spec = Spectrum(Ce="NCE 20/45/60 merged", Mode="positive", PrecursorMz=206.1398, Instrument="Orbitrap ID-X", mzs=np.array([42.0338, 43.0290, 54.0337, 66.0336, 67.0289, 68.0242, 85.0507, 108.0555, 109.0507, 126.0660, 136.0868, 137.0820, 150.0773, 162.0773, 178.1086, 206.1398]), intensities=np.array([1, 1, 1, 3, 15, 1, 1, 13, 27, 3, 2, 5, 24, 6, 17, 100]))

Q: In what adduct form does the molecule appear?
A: [M+H]+
Q: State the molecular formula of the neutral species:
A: C10H15N5
Q: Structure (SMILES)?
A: C(C)N(CC)c1cc(C)nc2ncnn12
Q: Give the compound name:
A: trapidil
